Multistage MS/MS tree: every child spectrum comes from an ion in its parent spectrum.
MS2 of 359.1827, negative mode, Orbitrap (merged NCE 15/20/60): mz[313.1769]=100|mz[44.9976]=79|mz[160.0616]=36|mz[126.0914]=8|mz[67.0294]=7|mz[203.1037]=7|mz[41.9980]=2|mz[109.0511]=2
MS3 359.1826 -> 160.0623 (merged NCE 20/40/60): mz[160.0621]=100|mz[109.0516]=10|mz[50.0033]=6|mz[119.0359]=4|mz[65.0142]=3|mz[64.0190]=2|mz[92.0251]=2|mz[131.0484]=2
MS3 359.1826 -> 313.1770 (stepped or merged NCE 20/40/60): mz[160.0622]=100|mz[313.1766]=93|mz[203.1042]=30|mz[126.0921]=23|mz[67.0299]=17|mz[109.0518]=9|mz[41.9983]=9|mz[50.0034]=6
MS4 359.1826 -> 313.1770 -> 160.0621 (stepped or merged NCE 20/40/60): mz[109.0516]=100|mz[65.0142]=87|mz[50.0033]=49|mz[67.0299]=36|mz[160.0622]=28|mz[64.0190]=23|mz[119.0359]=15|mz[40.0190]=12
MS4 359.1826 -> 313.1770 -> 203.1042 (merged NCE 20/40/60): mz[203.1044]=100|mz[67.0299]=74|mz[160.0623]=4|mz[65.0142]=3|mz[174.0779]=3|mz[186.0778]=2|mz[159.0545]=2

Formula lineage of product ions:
C17H23N6O3- -(C10H17NO3)-> C7H6N5-
C17H23N6O3- -(CH2O2)-> C16H21N6O- -(C9H15NO)-> C7H6N5-
C17H23N6O3- -(CH2O2)-> C16H21N6O- -(C7H10O)-> C9H11N6-
ADDUCT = [M+HCOO]-
FORMULA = C16H22N6O
SMILES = O=C(NCCNc1ccc(-n2cccn2)nn1)C1CCCCC1
NAME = N-(2-((6-(1H-pyrazol-1-yl)pyridazin-3-yl)amino)ethyl)cyclohexanecarboxamide
